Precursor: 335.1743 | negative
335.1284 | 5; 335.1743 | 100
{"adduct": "[M+Cl]-", "neutral_mass": "300.2049", "formula": "C15H28N2O4", "instrument": "Orbitrap ID-X", "collision_energy": "NCE 15%"}
